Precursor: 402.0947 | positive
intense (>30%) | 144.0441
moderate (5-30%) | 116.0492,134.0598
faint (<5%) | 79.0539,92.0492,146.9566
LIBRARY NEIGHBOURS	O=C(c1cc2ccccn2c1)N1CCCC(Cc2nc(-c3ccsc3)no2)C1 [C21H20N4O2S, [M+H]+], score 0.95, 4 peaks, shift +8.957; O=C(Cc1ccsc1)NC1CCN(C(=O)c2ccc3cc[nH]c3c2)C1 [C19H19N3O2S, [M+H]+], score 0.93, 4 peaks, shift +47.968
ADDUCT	[M+H]+
NEUTRAL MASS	401.0868
CANDIDATE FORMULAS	C19H19N3O3S2 (+1.6 ppm), C16H23ClF3NOS2 (+3.1 ppm), C12H13F6N7S (+4.2 ppm); 91 CHNOPSFCl formulas within 5 ppm
FORMULA	C19H19N3O3S2
FRAGMENTS	144.0441 C9H6NO+; 116.0492 C8H6N+
GROUPS	amide, sulfonamide, benzene ring, indole, piperidine, pyrrolidine, thiophene
SMILES	c1(S(=O)(=O)NC2CC3CC2CN3C(=O)c2ccc3cc[nH]c3c2)cccs1
INSTRUMENT	Orbitrap ID-X
COLLISION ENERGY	NCE 60
